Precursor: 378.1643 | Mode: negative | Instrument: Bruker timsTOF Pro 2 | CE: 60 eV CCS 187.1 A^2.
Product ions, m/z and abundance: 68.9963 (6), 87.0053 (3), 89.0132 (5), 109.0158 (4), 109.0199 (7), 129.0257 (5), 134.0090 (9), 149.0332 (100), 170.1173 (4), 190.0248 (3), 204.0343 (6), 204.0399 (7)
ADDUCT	[M+HCOO]-
FORMULA	C15H22F3N3O2
GROUPS	amide; pyrazole; trifluoromethyl
SMILES	CC(C)C1OCCCC1C(=O)NCc1cn(C)nc1C(F)(F)F
NAME	N-{[1-methyl-3-(trifluoromethyl)-1H-pyrazol-4-yl]methyl}-2-(propan-2-yl)oxane-3-carboxamide
